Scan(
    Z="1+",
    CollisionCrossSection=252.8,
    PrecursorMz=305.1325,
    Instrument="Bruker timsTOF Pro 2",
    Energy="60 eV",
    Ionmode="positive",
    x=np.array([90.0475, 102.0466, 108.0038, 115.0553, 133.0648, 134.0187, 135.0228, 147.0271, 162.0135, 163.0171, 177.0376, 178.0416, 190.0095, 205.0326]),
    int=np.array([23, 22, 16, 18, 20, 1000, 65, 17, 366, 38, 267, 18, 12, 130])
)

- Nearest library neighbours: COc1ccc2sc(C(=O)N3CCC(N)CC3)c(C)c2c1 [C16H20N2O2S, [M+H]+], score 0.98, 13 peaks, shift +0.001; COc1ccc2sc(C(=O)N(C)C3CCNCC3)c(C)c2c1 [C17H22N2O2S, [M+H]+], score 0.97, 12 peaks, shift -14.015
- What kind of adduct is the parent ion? [M+H]+
- Formula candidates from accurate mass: C24H16 (+0.1 ppm), C10H19F3N2O5 (+2.0 ppm), C16H20N2O2S (+2.2 ppm), C13H19ClF2N4 (-4.6 ppm); 42 CHNOPSFCl formulas within 10 ppm
- Which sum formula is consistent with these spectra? C16H20N2O2S
- Precursor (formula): C16H21N2O2S+
- Substructures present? amide, methoxy, secondary amine, benzene ring, pyrrolidine, thiophene
- Molecular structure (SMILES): c1(OC)ccc2sc(C(=O)N(C)C3CCNC3)c(C)c2c1
- Name: 5-methoxy-N,3-dimethyl-N-(pyrrolidin-3-yl)-1-benzothiophene-2-carboxamide
